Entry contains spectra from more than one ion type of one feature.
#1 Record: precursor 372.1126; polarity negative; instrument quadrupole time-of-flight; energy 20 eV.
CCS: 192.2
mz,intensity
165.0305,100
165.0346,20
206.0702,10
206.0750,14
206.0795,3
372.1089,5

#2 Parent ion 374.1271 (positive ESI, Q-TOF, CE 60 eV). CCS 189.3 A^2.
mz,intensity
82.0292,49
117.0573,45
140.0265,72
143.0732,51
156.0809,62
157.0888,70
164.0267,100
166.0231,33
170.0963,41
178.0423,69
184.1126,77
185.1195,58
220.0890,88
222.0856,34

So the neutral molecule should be 373.1199 from 372.1126 as [M-H]-, 373.1198 from 374.1271 as [M+H]+.
{"formula": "C19H20ClN3O3", "fragments": "from the [M-H]- precursor, 206.0750 C12H13ClN-; 165.0305 C7H5N2O3-", "smiles": "Cn1c(=O)ccn(CC(=O)N2CC3(CCCC3)c3cccc(Cl)c32)c1=O"}
